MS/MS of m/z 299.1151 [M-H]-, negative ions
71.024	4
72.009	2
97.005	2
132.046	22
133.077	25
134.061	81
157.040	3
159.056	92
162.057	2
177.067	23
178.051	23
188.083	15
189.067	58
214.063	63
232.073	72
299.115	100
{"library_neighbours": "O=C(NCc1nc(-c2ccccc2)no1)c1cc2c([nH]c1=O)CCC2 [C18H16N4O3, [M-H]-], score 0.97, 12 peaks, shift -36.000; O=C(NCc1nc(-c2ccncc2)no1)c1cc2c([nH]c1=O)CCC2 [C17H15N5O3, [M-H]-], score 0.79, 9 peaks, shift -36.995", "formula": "C15H16N4O3", "fragments": "189.067 C10H9N2O2-; 177.067 C9H9N2O2-; 159.056 C9H7N2O-; 134.061 C8H8NO-; 133.077 C8H9N2-; 132.046 C8H6NO-; 71.024 C2H3N2O-", "smiles": "O=C(NCc1nc(C2CC2)no1)c1cc2c([nH]c1=O)CCC2", "instrument": "Bruker timsTOF Pro 2", "collision_energy": "20/40/60 eV combined", "ccs": "179.8"}
